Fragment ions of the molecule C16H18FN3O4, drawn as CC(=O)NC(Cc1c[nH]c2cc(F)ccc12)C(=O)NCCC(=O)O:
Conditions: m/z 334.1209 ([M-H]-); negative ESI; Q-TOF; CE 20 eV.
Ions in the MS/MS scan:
tall, > 30 %: 262.1004,334.1209
medium, 5–30 %: 115.0507,187.0724
Ion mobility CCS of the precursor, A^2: 170.5
